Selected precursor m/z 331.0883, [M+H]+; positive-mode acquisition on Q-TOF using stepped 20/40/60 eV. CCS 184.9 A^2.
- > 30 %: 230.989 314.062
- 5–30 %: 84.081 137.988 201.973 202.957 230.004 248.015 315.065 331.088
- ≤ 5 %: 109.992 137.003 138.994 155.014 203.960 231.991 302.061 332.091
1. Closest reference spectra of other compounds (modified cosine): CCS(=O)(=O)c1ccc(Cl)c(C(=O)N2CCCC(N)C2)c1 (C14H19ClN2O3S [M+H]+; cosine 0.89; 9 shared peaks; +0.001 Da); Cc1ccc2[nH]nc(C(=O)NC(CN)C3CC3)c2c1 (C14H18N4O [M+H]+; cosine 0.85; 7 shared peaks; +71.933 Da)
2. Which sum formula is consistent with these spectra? C14H19ClN2O3S
3. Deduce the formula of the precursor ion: C14H20ClN2O3S+
4. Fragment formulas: 314.062 C14H17ClNO3S+, 248.015 C9H11ClNO3S+, 230.989 C9H8ClO3S+, 230.004 C9H9ClNO2S+, 202.957 C7H4ClO3S+, 201.973 C7H5ClNO2S+, 84.081 C5H10N+
5. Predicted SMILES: CCS(=O)(=O)c1ccc(Cl)c(C(=O)NC(CN)C2CC2)c1
